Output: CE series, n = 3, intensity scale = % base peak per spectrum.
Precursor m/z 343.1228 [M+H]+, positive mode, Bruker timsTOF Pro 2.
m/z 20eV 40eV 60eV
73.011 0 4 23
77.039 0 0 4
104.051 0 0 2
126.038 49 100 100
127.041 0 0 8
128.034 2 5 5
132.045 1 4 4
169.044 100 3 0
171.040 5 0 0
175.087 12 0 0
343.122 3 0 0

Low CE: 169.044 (C7H9N2OS+) most intense. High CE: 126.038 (C6H8NS+) most intense.
Q: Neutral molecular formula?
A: C17H18N4O2S
Q: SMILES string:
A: c1cc(OC2CN(C(=O)NC(C)c3nc(C)cs3)C2)ccc1C#N
